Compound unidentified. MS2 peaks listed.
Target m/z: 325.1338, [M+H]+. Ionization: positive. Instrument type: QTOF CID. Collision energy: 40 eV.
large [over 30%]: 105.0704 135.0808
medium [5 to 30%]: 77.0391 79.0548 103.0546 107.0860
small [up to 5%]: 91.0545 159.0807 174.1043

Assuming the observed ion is [M+H]+, M is 325.1338 - 1.0073 = 324.1265 Da.
Taking C14H20N4O3S from the 49 candidates at 10 ppm (+2.8 ppm error, RDBE 7).
Fragments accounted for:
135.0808 C9H11O+, loss of C5H10N4O2S
107.0860 C8H11+, loss of C6H10N4O3S
105.0704 C8H9+, loss of C6H12N4O3S
103.0546 C8H7+, loss of C6H14N4O3S
91.0545 C7H7+, loss of C7H14N4O3S; benzyl/tropylium
79.0548 C6H7+, loss of C8H14N4O3S
77.0391 C6H5+, loss of C8H16N4O3S; phenyl
Portions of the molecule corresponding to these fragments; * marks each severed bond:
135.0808 *Cc1cccc(OC)c1C
107.0860 *Cc1cccc(*)c1C
105.0704 *Cc1cccc(*)c1C
103.0546 *Cc1cccc(*)c1C
Annotated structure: 5-(2-methanesulfonylpropan-2-yl)-2-[(3-methoxy-2-methylphenyl)methyl]-2H-1,2,3,4-tetrazole (C14H20N4O3S), COc1cccc(Cn2nnc(C(C)(C)S(C)(=O)=O)n2)c1C
